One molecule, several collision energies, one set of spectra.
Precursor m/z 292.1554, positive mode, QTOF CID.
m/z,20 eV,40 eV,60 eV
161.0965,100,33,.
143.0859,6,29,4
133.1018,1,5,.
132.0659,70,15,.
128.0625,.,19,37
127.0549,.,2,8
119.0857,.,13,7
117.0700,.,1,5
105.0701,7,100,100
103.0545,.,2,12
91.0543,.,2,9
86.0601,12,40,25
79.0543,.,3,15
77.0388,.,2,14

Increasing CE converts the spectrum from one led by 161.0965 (C11H13O+) to one led by 105.0701 (C8H9+).
Q: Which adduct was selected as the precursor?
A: [M+H]+
Q: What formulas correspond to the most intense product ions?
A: 161.0965 C11H13O+, 143.0859 C11H11+, 132.0659 C5H10NO3+, 128.0625 C10H8+, 119.0857 C9H11+, 105.0701 C8H9+, 103.0545 C8H7+, 86.0601 C4H8NO+
Q: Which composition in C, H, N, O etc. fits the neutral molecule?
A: C16H21NO4
Q: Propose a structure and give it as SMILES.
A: Cc1ccc(CCCC(=O)N2CCOCC2C(=O)O)cc1
Q: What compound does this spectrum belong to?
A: 4-[4-(4-methylphenyl)butanoyl]morpholine-3-carboxylic acid
